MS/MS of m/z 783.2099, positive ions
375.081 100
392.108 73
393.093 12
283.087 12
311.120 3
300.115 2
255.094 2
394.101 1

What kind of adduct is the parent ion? [2M+H]+. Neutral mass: 391.1002. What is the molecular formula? C18H18FN3O4S. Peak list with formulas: 283.087 C16H12FN2O2+. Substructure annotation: amide, aniline nitrogen, sulfonamide, benzene ring, aryl fluoride. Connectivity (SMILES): NC(=O)c1ccc(CC(=O)Nc2cc(N3CCCS3(=O)=O)ccc2F)cc1. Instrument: Bruker timsTOF Pro 2. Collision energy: 20/40/60 eV combined. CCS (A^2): 260.0.
